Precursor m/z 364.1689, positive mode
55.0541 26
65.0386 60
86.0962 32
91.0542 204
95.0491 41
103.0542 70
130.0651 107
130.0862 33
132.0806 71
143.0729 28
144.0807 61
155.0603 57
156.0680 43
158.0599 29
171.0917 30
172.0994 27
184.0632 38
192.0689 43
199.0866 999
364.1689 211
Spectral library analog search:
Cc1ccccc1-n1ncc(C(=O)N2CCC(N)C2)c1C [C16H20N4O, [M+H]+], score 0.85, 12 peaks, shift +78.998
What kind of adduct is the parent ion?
[M+H]+
Molecule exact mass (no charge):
363.1617
State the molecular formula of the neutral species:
C18H25N3O3S
Write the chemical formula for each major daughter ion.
199.0866 C12H11N2O+, 91.0542 C7H7+, 65.0386 C5H5+
Give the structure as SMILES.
Cc1ccccc1-n1ncc(C(=O)N(C)CC(C)(C)S(C)(=O)=O)c1C
Instrument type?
Orbitrap ID-X, MSn scans merged into one pseudo-MS2
Which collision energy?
merged NCE 15/20/30/40/60
